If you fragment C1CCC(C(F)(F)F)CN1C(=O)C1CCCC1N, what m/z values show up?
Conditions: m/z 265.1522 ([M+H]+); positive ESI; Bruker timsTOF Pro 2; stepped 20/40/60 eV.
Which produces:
**Tall (over 30%)** 154.0844; 265.1530
**Medium (5 to 30%)** 112.0763; 248.1267; 84.0818
**Short (up to 5%)** 67.0554; 97.0454; 180.0639
